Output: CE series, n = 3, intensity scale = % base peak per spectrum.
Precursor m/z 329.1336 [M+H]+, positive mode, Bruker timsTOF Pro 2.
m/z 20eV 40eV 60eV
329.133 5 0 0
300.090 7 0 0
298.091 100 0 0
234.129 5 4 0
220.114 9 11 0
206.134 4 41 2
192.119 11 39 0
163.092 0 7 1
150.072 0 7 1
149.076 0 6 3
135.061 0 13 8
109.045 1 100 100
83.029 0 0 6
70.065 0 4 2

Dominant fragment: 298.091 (C14H17FNO3S+) at low energy, 109.045 (C7H6F+) at high energy.
Key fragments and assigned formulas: 298.091 C14H17FNO3S+; 220.114 C13H15FNO+; 206.134 C13H17FN+; 192.119 C12H15FN+; 135.061 C9H8F+; 109.045 C7H6F+. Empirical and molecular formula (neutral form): C15H21FN2O3S. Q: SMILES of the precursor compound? CNS(=O)(=O)CC(=O)N1CCC(Cc2ccc(F)cc2)CC1.
